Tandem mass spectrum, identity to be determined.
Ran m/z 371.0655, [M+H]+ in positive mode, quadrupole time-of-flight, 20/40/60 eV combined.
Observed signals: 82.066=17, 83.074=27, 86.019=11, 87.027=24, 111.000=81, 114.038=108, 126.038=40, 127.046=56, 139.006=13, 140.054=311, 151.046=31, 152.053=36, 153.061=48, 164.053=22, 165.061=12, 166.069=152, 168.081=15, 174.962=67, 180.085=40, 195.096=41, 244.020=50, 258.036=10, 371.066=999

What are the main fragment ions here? 244.020 C10H11ClNO2S+, 174.962 C6H4ClO2S+, 166.069 C9H12NS+, 153.061 C8H11NS+, 140.054 C7H10NS+, 127.046 C6H9NS+, 114.038 C5H8NS+, 111.000 C6H4Cl+. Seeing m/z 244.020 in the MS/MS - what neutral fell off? C6H9NS. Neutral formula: C16H19ClN2O2S2. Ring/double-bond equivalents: 8. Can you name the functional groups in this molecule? sulfonamide, benzene ring, piperidine, thiazole, aryl chloride. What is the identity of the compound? 1-(2-chlorobenzenesulfonyl)-3-(4,5-dimethyl-1,3-thiazol-2-yl)piperidine. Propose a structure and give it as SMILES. c1cccc(S(=O)(=O)N2CCCC(c3nc(C)c(C)s3)C2)c1Cl.
